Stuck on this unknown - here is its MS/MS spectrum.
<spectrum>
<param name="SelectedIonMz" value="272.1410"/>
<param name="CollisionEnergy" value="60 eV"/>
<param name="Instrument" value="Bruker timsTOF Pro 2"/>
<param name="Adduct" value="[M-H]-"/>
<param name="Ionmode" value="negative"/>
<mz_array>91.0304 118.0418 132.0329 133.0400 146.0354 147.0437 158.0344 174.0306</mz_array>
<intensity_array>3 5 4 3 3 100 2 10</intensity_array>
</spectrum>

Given [M-H]-, one obtains M = 272.1410 + 1.0073 = 273.1483 Da.
At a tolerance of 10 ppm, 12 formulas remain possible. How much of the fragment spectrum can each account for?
C15H19N3O2 +2.0 ppm, 100%
C13H24NO3P -4.0 ppm, 19%
C10H20ClN7 +5.1 ppm, 96%
C10H19F4N3O +6.8 ppm, 90%
C8H16FN9O +7.7 ppm, 98%
Equal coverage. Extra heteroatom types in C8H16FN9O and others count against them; C15H19N3O2 stands (+2.0 ppm, RDBE 8).
Fragment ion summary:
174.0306 C8H4N3O2-, loss of C7H14
133.0400 C7H5N2O-, loss of C8H13NO
132.0329 C7H4N2O-, loss of C8H14NO
118.0418 C6H4N3-, loss of C9H14O2
Suggested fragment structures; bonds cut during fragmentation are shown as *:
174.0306 *C(=O)Nc1ccc2[nH]c(=O)[nH]c2c1
133.0400 *c1ccc2[nH]c(=O)[nH]c2c1
132.0329 *c1ccc2[nH]c(=O)[nH]c2c1
So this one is N-(2-oxo-2,3-dihydro-1H-1,3-benzodiazol-5-yl)cycloheptanecarboxamide, C15H19N3O2, with SMILES O=C(Nc1ccc2[nH]c(=O)[nH]c2c1)C1CCCCCC1.
